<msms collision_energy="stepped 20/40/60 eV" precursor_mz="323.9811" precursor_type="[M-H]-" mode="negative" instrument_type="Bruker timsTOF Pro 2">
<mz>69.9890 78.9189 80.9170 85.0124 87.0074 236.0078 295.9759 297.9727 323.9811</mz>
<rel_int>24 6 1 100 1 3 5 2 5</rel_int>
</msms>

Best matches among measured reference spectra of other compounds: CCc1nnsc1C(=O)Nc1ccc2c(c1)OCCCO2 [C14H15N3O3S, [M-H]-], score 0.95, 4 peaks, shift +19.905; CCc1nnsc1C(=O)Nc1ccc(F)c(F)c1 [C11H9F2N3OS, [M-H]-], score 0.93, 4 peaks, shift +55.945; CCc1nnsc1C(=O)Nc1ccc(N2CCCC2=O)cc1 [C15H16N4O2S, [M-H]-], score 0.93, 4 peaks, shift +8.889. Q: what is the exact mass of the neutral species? 324.9884. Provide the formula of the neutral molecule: C12H12BrN3OS. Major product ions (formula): 78.9189 Br-. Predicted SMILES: CCc1nnsc1C(=O)Nc1ccc(Br)c(C)c1.
